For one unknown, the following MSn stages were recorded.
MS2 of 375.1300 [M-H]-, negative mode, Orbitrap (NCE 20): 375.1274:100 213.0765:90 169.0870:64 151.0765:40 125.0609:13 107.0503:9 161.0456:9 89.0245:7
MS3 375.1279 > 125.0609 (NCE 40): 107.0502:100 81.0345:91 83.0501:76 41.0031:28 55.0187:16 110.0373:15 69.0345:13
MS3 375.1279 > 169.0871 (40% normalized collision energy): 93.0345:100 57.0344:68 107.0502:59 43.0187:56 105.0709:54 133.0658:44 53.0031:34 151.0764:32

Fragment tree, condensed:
C16H23O10- -(C9H14O8)-> C7H9O2-
C16H23O10- -(C7H10O7)-> C9H13O3-
Q: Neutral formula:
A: C16H24O10
Q: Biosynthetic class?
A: Terpenoids > Monoterpenoids > Iridoids monoterpenoids
Q: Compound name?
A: Mussaenosidic acid
Q: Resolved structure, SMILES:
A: CC1(O)CCC2C(C(=O)O)=COC(OC3OC(CO)C(O)C(O)C3O)C21
